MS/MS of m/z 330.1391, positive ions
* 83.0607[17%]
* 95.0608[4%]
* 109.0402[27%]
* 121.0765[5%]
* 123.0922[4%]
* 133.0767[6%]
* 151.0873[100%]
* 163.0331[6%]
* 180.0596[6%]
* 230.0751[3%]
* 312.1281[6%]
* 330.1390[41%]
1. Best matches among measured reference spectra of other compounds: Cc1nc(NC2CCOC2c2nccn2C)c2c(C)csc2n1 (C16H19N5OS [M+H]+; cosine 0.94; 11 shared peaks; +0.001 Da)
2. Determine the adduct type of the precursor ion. [M+H]+
3. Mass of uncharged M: 329.1310
4. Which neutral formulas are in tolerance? C16H19N5OS (+2.4 ppm), C11H19F4N5S (+6.4 ppm), C9H20FN5O7 (-8.7 ppm), C16H16FN5O2 (+9.2 ppm); 46 CHNOPSFCl formulas within 10 ppm
5. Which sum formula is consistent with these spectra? C16H19N5OS
6. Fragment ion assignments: 312.1281 C16H18N5S+, 180.0596 C8H10N3S+, 163.0331 C8H7N2S+, 151.0873 C8H11N2O+, 133.0767 C8H9N2+, 121.0765 C7H9N2+, 109.0402 C5H5N2O+, 83.0607 C4H7N2+
7. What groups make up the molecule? thiophene, imidazole, pyrimidine
8. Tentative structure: CCc1nc(NC2CCOC2c2nccn2C)c2ccsc2n1
9. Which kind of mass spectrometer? Bruker timsTOF Pro 2
10. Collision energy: 20/40/60 eV combined
11. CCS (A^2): 175.6
